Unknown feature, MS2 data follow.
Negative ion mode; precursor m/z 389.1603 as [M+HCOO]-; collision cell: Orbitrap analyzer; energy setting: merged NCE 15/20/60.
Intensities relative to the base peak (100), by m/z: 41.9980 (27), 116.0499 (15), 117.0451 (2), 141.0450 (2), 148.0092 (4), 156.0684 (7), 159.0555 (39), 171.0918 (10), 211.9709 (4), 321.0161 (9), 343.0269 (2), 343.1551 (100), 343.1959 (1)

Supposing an [M+HCOO]- ion, M works out to 389.1603 - 44.9982 = 344.1621 Da.
Entry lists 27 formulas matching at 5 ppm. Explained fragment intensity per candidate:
C14H17FN10 -0.2 ppm, 46%
C16H20F4N4 -0.9 ppm, 46%
C13H24N6O3S -2.8 ppm, 47%
C11H18F2N10O -3.5 ppm, 46%
C21H20N4O -4.7 ppm, 91%
Chosen: C21H20N4O. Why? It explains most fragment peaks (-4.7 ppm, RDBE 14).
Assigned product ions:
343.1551 C21H19N4O-, loss of formic acid from the adduct (CH2O2)
171.0918 C11H11N2-, loss of C11H10N2O3
159.0555 C9H7N2O-, loss of C13H14N2O2
156.0684 C10H8N2-, loss of C12H13N2O3
116.0499 C8H6N-, loss of C14H15N3O3
41.9980 CNO-, loss of C21H21N3O2; cyanate
Taken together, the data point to Cn1nccc1-c1ccc(CCNC(=O)c2cc3ccccc3[nH]2)cc1 (C21H20N4O).
